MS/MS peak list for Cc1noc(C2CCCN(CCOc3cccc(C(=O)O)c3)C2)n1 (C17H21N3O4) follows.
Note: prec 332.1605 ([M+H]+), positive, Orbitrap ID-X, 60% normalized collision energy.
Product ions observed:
42.0337 = 240, 68.0493 = 408,
70.0649 = 323, 82.0649 = 763,
83.0727 = 742, 96.0805 = 353,
108.0806 = 244, 110.0962 = 1000
